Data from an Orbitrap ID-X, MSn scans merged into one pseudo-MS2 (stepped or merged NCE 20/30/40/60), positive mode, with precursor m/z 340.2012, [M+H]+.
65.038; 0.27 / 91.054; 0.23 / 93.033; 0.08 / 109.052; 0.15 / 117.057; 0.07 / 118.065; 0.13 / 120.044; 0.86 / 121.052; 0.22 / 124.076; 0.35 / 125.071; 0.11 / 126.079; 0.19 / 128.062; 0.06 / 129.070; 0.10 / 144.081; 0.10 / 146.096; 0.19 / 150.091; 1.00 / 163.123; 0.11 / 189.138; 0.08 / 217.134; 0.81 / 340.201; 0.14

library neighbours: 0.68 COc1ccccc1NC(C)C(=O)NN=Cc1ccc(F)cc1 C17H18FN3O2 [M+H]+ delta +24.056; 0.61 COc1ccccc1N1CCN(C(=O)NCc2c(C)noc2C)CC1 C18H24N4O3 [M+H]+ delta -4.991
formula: C20H25N3O2
fragments: 217.134 C13H17N2O+; 150.091 C9H12NO+; 146.096 C10H12N+; 124.076 C7H10NO+; 121.052 C7H7NO+; 120.044 C7H6NO+; 91.054 C7H7+; 65.038 C5H5+
diagnostic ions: 91.054 = benzyl/tropylium
smiles: CCC(Cc1ccccc1)=NNC(=O)C(C)Nc1ccccc1OC
